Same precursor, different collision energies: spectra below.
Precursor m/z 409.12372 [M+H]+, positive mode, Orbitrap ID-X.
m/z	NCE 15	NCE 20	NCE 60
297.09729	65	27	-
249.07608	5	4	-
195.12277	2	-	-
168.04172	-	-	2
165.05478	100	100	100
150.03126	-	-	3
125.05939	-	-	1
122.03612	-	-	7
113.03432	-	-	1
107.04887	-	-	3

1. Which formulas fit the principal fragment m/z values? 297.09729 C14H17O7+; 165.05478 C9H9O3+
2. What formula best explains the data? C18H20N2O9
3. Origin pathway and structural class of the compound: Carbohydrates > Nucleosides > Pyrimidine nucleos(t)ides
4. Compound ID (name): Kipukasin H
5. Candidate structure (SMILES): COc1cc(O)cc(C)c1C(=O)OC1C(O)C(CO)OC1n1ccc(=O)[nH]c1=O
6. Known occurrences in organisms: Aspergillus versicolor
